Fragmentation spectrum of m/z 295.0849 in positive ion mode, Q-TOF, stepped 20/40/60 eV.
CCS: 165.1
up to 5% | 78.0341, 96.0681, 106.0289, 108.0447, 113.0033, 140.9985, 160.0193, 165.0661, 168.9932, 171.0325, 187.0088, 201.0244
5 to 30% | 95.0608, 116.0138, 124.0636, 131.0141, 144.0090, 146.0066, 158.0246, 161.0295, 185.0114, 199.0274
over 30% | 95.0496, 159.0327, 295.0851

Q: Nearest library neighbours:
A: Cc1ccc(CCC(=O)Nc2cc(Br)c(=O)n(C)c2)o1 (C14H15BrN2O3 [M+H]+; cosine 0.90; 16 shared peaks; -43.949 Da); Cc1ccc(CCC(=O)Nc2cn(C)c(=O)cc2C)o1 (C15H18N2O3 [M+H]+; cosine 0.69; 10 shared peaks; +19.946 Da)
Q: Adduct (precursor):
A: [M+H]+
Q: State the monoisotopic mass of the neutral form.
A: 294.0771
Q: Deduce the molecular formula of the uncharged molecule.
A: C14H15ClN2O3
Q: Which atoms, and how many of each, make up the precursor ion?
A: C14H16ClN2O3+
Q: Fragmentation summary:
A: 159.0327 C6H8ClN2O+, 124.0636 C6H8N2O+, 95.0496 C6H7O+
Q: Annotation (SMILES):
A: Cc1ccc(CCC(=O)Nc2cc(Cl)c(=O)n(C)c2)o1
